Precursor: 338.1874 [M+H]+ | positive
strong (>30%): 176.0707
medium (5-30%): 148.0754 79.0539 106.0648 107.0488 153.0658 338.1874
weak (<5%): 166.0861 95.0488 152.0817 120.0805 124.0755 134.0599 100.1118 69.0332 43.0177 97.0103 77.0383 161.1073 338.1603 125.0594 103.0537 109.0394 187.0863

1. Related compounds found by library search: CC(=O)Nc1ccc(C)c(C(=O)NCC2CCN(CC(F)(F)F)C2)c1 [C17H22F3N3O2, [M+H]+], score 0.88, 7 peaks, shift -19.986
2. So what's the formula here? C20H23N3O2
3. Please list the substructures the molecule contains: amide, aniline nitrogen, benzene ring, piperazine
4. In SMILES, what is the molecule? c1(NC(C)=O)cc(C(=O)N2CCN(c3ccccc3)CC2)ccc1C
5. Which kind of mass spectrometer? Orbitrap ID-X
6. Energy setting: stepped or merged NCE 20/30/60
